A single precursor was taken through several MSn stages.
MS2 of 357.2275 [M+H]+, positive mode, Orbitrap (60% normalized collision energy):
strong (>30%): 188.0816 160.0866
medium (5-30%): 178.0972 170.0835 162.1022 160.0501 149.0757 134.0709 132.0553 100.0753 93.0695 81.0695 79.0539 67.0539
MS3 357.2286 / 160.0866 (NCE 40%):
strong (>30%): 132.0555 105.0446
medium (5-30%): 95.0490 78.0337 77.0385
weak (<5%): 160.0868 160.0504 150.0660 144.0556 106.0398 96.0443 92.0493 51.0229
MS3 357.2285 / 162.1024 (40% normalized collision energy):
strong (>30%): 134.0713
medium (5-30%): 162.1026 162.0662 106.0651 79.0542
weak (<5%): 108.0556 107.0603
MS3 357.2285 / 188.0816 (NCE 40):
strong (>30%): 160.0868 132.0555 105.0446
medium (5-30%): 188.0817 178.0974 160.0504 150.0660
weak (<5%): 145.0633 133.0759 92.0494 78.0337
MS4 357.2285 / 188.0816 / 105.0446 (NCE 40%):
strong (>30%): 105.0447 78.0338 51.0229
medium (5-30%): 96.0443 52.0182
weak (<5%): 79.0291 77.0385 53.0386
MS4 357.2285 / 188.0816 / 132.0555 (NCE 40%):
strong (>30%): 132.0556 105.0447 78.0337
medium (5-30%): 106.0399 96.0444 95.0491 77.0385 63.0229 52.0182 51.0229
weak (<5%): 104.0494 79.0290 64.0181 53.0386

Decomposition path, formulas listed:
C20H29N4O2+, minus C11H19NO2 gives C9H10N3+
C20H29N4O2+, minus C11H17NO2 gives C9H12N3+
C20H29N4O2+, minus C10H19NO gives C10H10N3O+, minus C3H4O gives C7H6N3+
Question: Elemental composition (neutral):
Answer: C20H28N4O2
Question: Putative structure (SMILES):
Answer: CCn1ncc2cc(C(=O)NC3CCC4(CCOCC4)CC3)c(C)nc21
